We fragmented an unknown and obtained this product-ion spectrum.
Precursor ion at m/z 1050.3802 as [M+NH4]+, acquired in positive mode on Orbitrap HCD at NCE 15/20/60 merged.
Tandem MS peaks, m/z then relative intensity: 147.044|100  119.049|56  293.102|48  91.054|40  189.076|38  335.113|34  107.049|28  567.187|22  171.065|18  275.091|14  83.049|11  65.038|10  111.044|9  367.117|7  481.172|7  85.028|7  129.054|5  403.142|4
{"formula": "C49H60O24", "smiles": "CC(=O)OC1C(C)OC(OC2C(C)OC(OC3C(C)OC(c4c(O)cc(OC5OC(CO)C(O)C5O)c(C(=O)CCc5ccc(O)cc5)c4O)C(O)C3O)C(O)C2OC(=O)C=Cc2ccc(O)cc2)C(O)C1O"}
